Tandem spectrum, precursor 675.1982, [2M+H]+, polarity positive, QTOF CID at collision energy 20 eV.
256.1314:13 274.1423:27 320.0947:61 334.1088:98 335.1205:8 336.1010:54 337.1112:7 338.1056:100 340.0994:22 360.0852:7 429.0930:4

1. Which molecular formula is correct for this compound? C14H18F3NO3S
